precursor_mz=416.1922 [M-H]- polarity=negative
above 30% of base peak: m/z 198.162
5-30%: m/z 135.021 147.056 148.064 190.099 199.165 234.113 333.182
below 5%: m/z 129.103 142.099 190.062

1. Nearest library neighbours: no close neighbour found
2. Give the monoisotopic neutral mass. 417.1988
3. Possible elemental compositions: C18H26F3N5O3 (+1.7 ppm), C16H28F5N5S (+2.2 ppm), C21H33F2NOS2 (+5.5 ppm), C18H32FN5OS2 (-9.0 ppm); 98 CHNOPSFCl formulas within 10 ppm
4. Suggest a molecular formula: C18H26F3N5O3
5. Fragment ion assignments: 198.162 C10H20N3O-, 190.099 C10H12N3O-, 147.056 C8H7N2O-
6. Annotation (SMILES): CCC(C)NC(=O)CN1CCN(C(=O)Nc2ccc(OCC(F)(F)F)nc2)CC1
7. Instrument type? Bruker timsTOF Pro 2
8. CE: 40 eV
9. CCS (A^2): 211.2
